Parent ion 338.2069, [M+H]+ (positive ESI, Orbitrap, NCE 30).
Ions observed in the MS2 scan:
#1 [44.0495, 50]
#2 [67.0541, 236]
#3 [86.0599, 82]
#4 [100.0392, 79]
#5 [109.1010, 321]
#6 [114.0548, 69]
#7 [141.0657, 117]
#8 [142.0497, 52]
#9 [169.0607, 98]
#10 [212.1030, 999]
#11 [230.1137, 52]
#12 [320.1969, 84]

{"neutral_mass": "337.2002", "precursor_ion": "C17H28N3O4+", "formula": "C17H27N3O4", "rdbe": "6", "smiles": "CCc1noc(COCC(=O)N2CCOC3(CCCCCC3)C2)n1"}
